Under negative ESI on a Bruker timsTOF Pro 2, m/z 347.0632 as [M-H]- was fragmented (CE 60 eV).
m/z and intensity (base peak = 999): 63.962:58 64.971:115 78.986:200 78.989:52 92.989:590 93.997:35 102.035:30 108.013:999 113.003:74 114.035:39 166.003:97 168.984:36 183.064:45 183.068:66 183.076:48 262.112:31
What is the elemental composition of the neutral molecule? C14H18ClFN2O3S. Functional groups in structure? amide; sulfonamide; benzene ring; pyrrolidine; aryl fluoride; aryl chloride. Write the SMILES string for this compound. CNS(=O)(=O)CC1CCCN1C(=O)Cc1c(F)cccc1Cl. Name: 1-{1-[2-(2-chloro-6-fluorophenyl)acetyl]pyrrolidin-2-yl}-N-methylmethanesulfonamide.
